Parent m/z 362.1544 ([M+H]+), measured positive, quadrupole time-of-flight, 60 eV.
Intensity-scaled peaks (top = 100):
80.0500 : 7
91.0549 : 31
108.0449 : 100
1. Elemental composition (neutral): C18H23N3O3S
2. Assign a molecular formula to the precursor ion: C18H24N3O3S+
3. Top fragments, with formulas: 108.0449 C6H6NO+, 91.0549 C7H7+, 80.0500 C5H6N+
4. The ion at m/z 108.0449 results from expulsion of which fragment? C12H18N2O2S
5. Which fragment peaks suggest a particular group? 91.0549 = benzyl/tropylium
6. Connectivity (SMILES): Cc1[nH]ccc1C(=O)NC1CCN(S(=O)(=O)Cc2ccccc2)CC1
7. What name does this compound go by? 2-methyl-N-(1-phenylmethanesulfonylpiperidin-4-yl)-1H-pyrrole-3-carboxamide
